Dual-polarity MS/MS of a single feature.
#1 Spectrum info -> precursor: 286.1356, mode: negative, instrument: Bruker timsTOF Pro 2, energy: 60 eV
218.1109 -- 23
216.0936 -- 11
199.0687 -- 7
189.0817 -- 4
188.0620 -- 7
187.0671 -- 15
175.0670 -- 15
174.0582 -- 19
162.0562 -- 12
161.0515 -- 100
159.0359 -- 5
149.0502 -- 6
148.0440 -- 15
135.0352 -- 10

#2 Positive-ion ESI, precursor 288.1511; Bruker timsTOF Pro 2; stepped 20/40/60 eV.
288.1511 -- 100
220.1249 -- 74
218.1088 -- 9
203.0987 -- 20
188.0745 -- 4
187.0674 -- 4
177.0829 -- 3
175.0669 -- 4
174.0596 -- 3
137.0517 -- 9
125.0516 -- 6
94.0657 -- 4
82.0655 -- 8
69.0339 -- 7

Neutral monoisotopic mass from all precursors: 287.1429 from 286.1356 as [M-H]-, 287.1438 from 288.1511 as [M+H]+.
Formula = C16H18FN3O
Fragments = from the [M-H]- precursor, 218.1109 C12H13FN3-, 175.0670 C10H8FN2-, 174.0582 C10H7FN2-, 161.0515 C9H6FN2-, 148.0440 C8H5FN2-
Smiles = c1ccc2[nH]c(C3CCN(C(=O)C4CC4)CC3)nc2c1F
Name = 2-(1-cyclopropanecarbonylpiperidin-4-yl)-4-fluoro-1H-1,3-benzodiazole
